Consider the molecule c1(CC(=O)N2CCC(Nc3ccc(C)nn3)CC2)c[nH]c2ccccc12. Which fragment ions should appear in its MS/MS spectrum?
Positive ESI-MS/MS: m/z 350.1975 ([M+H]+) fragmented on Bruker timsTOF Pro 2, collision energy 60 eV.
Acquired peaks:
77.0387 / 51
82.0648 / 25
84.0807 / 67
103.0543 / 74
110.0715 / 198
128.0495 / 26
130.0656 / 999
